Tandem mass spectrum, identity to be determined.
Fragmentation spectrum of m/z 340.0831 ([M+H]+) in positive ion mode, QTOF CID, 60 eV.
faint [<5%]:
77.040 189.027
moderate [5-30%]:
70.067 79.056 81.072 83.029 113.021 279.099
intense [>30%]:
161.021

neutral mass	339.0752
formula	C13H16F3NO4S
rdbe	5
smiles	O=S(=O)(NCC1CCCOC1)c1cc(O)cc(C(F)(F)F)c1
